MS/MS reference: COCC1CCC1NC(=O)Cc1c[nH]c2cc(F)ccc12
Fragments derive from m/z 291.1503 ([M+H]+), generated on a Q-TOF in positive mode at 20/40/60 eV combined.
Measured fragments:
strong (>30%): 148.057 [C9H7FN+]
medium (5-30%): 84.082 [C5H10N+] 101.039 128.050 259.124 [C15H16FN2O+]
weak (<5%): 116.108 [C6H14NO+] 146.041 [C9H5FN+] 291.151 [C16H20FN2O2+]
